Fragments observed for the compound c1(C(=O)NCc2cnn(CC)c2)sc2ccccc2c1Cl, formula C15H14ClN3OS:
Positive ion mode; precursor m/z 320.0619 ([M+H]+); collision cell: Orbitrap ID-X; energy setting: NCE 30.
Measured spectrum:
mz,intensity,formula
81.0446,6,C4H5N2+
97.0760,20,C5H9N2+
109.0760,100,C6H9N2+
194.9668,9,C9H4ClOS+
320.0624,15,C15H15ClN3OS+
